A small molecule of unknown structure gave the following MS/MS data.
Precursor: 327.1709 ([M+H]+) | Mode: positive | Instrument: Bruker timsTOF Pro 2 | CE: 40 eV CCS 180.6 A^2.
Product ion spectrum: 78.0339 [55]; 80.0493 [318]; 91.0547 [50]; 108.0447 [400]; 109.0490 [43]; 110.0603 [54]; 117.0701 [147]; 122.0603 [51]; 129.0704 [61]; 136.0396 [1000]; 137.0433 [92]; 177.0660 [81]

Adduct [M+H]+ -> M = 327.1709 - 1.0073 = 326.1636 Da
Against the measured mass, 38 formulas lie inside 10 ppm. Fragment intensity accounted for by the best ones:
C16H23FN2O4 -1.7 ppm, 94%
C19H22N2O3 +1.8 ppm, 94%
C13H23N6O2P +4.9 ppm, 94%
Tied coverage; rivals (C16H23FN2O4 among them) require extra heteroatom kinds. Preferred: C19H22N2O3, +1.8 ppm, RDBE 10.
Given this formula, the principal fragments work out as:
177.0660 C9H9N2O2+, loss of C10H14O
136.0396 C7H6NO2+, loss of C12H17NO
129.0704 C10H9+, loss of C9H14N2O3
122.0603 C7H8NO+, loss of C12H15NO2
117.0701 C9H9+, loss of C10H14N2O3
110.0603 C6H8NO+, loss of C13H15NO2
108.0447 C6H6NO+, loss of C13H17NO2
80.0493 C5H6N+, loss of C14H17NO3
78.0339 C5H4N+, loss of C14H19NO3
Candidate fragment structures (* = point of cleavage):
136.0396 *C(=O)c1ccn(C)c(=O)c1
117.0701 *CCC(*)c1ccccc1
110.0603 *c1ccn(C)c(=O)c1
108.0447 *c1ccn(C)c(=O)c1
Conclusion: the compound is Cn1ccc(C(=O)N2CCC(c3ccccc3)C(CO)C2)cc1=O, formula C19H22N2O3.
